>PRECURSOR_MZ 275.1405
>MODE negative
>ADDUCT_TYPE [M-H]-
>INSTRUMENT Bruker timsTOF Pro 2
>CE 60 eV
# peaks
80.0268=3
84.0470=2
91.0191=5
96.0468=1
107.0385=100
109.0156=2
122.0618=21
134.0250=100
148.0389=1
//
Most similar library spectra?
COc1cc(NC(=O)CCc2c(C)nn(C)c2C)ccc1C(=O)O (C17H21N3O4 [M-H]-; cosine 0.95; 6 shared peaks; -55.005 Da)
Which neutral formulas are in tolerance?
C15H20N2O3 (+1.4 ppm), C13H25O4P (-4.6 ppm), C14H25ClO3 (-5.2 ppm), C10H20F4N2O2 (+6.1 ppm), C15H20F4 (-8.5 ppm); 13 CHNOPSFCl formulas within 10 ppm
What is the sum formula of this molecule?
C15H20N2O3
Functional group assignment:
amide; methoxy; benzene ring
Resolved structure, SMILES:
COc1cccc(NC(=O)CN(C)C(=O)C2CCC2)c1
